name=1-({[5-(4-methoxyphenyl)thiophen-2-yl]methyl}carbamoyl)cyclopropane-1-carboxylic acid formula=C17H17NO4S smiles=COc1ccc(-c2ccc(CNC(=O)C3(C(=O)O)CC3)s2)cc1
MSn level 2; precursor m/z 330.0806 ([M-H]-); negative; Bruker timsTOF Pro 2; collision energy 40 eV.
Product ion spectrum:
101.008:4
117.033:3
135.999:11
174.015:58 = C10H6OS-
189.038:60 = C11H9OS-
200.019:4 = C11H6NOS-
202.033:100 = C11H8NOS-
236.072:3
237.079:3
270.060:6 = C15H12NO2S-
271.069:3 = C15H13NO2S-
286.092:4 = C16H16NO2S-
CCS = 191.1
